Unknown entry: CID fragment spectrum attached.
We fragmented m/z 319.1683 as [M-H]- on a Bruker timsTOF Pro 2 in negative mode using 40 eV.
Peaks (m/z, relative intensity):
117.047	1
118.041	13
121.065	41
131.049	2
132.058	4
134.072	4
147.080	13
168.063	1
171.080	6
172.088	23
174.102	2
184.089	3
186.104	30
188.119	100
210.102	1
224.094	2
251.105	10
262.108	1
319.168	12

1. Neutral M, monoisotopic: 320.1749
2. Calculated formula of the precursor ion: C18H19N6-
3. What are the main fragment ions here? 188.119 C11H14N3-; 186.104 C11H12N3-; 121.065 C6H7N3-
4. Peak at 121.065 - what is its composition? C6H7N3-
5. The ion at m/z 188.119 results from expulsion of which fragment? C7H5N3
6. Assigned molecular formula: C18H20N6
7. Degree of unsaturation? 12
8. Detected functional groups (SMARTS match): nitrile, pyridine, pyrrolidine
9. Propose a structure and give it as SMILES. N#Cc1ccncc1N1CC(c2nc(C3CC3)n[nH]2)C(C2CC2)C1
